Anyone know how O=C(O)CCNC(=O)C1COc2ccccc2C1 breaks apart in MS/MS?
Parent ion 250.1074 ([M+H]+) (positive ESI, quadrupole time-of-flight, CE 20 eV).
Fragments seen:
m/z = 90.0555 | rel_int = 18; m/z = 105.0701 | rel_int = 9; m/z = 133.0656 | rel_int = 100; m/z = 160.0763 | rel_int = 3; m/z = 161.0603 | rel_int = 38; m/z = 178.0873 | rel_int = 4; m/z = 190.0871 | rel_int = 78; m/z = 232.0974 | rel_int = 86
m/z = 250.1083 | rel_int = 11
